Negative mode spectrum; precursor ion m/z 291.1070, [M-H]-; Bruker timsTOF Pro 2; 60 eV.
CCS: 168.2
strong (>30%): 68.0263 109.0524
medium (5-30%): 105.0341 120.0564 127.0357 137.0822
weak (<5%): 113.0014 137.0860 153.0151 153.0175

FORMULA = C14H14F2N4O
FRAGMENTS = 127.0357 C7H5F2-; 109.0524 C4H5N4-; 68.0263 C2H2N3-
SMILES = [nH]1cnnc1C1(NC(=O)Cc2cccc(F)c2F)CCC1
